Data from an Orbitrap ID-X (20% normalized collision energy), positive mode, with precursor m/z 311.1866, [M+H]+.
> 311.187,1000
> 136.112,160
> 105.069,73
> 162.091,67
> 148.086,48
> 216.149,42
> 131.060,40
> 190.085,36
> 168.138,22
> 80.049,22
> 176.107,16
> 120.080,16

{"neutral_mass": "310.1794", "candidate_formulas": "C18H22N4O (-0.1 ppm), C14H27FO6 (+0.5 ppm), C10H26N6O3S (+2.0 ppm), C13H22F4N4 (+4.1 ppm), C15H28F2O2S (+4.9 ppm); 12 CHNOPSFCl formulas within 5 ppm", "formula": "C18H22N4O", "precursor_ion": "C18H23N4O+", "fragments": "162.091 C10H12NO+; 136.112 C9H14N+; 105.069 C8H9+", "groups": "amide; benzene ring; imidazole", "smiles": "CC(C)CC(C(=O)NCc1nc2ccccc2[nH]1)n1cccc1"}
